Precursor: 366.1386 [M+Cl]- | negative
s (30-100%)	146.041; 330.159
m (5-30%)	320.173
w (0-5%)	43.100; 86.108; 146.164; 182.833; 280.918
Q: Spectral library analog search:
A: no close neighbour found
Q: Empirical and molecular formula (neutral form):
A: C18H22FN3O2
Q: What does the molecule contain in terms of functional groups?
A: amide; methoxy; tertiary amine; benzene ring; pyridine; piperidine; aryl fluoride
Q: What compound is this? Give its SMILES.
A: COCCN1CCC(NC(=O)c2cnc3c(F)cccc3c2)CC1
Q: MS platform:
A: Bruker timsTOF Pro 2
Q: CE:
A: stepped 20/40/60 eV
Q: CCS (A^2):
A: 263.6
